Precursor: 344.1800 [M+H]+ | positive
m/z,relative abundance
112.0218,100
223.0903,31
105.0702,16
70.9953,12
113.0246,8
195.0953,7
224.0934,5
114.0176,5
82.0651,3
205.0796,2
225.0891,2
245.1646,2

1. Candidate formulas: C13H24F3N3O4 (+2.4 ppm), C19H25N3OS (+2.6 ppm), C18H24F3NO2 (-9.3 ppm); 42 CHNOPSFCl formulas within 10 ppm
2. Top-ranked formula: C19H25N3OS
3. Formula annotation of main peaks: 223.0903 C11H15N2OS+, 112.0218 C5H6NS+, 105.0702 C8H9+
4. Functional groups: amide, tertiary amine, benzene ring, piperidine, thiazole
5. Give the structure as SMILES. Cc1nc(CN2CCC(C(=O)NCc3ccccc3C)CC2)cs1
6. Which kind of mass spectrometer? Bruker timsTOF Pro 2
7. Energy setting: 40 eV
8. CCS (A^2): 186.2
